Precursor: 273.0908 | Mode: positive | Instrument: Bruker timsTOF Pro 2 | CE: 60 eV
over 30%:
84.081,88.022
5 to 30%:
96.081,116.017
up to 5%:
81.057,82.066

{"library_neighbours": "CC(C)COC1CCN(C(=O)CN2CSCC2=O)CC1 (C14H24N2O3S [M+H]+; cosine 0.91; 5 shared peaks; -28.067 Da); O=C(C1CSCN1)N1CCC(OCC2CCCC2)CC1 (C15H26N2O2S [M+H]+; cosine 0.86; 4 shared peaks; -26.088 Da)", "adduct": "[M+H]+", "formula": "C11H16N2O4S", "fragments": "116.017 C4H6NOS+; 96.081 C6H10N+; 88.022 C3H6NS+; 84.081 C5H10N+", "groups": "carboxylic acid, amide, lactam, thioether, pyrrolidine", "smiles": "CC1(C(=O)O)CCCN1C(=O)CN1CSCC1=O"}
